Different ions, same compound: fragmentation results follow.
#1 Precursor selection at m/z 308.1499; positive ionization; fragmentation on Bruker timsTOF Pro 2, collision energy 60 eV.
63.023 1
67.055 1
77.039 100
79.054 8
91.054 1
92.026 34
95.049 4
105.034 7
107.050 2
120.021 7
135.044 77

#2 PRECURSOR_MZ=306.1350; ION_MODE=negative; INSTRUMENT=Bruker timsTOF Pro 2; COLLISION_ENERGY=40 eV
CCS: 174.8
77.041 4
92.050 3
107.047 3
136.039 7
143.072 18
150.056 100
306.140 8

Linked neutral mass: 307.1426 from 308.1499 as [M+H]+; 307.1423 from 306.1350 as [M-H]-
Formula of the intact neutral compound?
C16H21NO5
Can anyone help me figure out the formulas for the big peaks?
from the [M-H]- precursor, 150.056 C8H8NO2-; 143.072 C7H11O3-; 136.039 C7H6NO2-; 77.041 C6H5-
Report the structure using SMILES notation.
COc1ccccc1C(=O)NCC(C(=O)O)C1CCOCC1
